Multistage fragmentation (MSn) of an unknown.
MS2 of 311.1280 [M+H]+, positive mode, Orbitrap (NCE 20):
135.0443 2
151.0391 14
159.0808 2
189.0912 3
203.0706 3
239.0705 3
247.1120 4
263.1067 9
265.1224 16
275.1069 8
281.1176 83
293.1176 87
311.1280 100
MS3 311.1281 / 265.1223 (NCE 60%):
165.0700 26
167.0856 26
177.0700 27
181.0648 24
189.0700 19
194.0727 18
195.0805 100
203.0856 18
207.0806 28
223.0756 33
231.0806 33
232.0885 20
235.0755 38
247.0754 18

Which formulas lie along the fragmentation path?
C19H19O4+, minus CH2O2 gives C18H17O2+
FORMULA: C19H18O4
CLASS: Phenanthrols
SMILES: c1(O)cccc2c1C(O)c1ccc3c(c1C2=O)C(O)CC(C)C3
